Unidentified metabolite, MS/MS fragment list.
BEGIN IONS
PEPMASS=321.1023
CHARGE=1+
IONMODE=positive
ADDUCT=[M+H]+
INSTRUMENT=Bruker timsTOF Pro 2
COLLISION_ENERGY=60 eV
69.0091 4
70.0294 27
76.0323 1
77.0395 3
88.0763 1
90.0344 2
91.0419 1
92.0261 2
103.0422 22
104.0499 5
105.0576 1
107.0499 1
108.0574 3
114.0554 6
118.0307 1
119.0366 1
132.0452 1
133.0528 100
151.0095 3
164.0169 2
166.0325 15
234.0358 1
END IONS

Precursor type [M+H]+; M(neutral) = 321.1023 - 1.0073 = 320.0950 Da.
How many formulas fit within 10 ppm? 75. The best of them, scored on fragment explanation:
C11H17FN4O4S -1.3 ppm, 100%
C9H11F3N8O2 -2.1 ppm, 100%
C14H16N4O3S +2.2 ppm, 100%
C12H21N2O4PS -2.9 ppm, 100%
Fragments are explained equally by C14H16N4O3S and C9H11F3N8O2; identified formula C14H16N4O3S (+2.2 ppm, RDBE 9).
What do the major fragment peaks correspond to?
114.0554 C5H8NO2+, loss of C9H9N3OS
70.0294 C3H4NO+, loss of C11H13N3O2S
69.0091 C2HN2O+, loss of C12H16N2O2S
Observed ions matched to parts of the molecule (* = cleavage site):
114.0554 *C(=O)N1CCOCC1
This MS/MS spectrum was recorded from COc1cccc(-c2nsc(NC(=O)N3CCOCC3)n2)c1, which has the formula C14H16N4O3S.
